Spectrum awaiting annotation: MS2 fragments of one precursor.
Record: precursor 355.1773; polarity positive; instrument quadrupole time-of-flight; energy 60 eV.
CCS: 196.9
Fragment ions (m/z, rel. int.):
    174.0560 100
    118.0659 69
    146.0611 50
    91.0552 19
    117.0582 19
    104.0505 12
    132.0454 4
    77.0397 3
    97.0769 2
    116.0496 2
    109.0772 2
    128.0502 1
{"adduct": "[M+H]+", "formula": "C19H22N4O3", "smiles": "Cc1nn(C)cc1C1OCCC1NC(=O)c1ccc2c(c1)CCC(=O)N2"}
